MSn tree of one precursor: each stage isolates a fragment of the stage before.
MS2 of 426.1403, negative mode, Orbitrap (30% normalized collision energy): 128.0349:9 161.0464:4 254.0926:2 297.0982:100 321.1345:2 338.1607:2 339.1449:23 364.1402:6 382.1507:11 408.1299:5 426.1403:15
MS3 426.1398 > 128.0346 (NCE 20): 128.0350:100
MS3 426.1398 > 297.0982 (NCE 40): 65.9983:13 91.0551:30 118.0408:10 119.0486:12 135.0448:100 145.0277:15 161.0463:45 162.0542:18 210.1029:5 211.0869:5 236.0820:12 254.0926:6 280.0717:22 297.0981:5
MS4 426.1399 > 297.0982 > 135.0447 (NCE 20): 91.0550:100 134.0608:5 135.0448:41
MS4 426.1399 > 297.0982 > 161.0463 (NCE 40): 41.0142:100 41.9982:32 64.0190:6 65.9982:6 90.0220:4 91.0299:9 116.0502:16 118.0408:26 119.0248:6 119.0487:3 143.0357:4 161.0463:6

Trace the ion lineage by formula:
C20H20N5O6- -(C15H14N4O3)-> C5H6NO3-
adduct	[M-H]-
formula	C20H21N5O6
class	Amino acids, peptides, and analogues
smiles	Nc1nc(=O)c2c(CCc3ccc(C(=O)NC(CCC(=O)O)C(=O)O)cc3)c[nH]c2[nH]1
